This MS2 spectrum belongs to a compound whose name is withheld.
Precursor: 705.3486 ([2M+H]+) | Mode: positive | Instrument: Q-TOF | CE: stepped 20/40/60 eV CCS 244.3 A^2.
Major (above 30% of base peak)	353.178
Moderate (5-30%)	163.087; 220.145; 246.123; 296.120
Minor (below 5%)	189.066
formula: C17H22F2N4O2
groups: amide, lactam, imidazole
smiles: Cn1ccnc1C1C(C(=O)NC2CC(F)(F)C2)CCC(=O)N1C1CC1
